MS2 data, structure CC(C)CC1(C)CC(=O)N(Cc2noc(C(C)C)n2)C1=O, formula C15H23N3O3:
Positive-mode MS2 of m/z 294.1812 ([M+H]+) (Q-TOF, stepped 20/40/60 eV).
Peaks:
"MZ","relative abundance (%)"
"83.0864","8"
"98.0607","12"
"125.0717","31"
"142.0980","16"
"154.1233","12"
"182.1184","15"
"266.1870","6"
"294.1816","100"
